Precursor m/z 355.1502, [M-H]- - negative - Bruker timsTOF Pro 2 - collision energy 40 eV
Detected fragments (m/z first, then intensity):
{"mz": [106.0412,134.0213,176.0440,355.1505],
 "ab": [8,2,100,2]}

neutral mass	356.1572
precursor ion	C15H18F3N6O-
fragments	176.0440 C6H5F3N3-; 106.0412 C5H4N3-
formula	C15H19F3N6O
rdbe	8
groups	alcohol, pyrimidine, trifluoromethyl
smiles	Cc1cc(C(F)(F)F)nc(NCC2CC(c3nncn3C)CC2O)n1
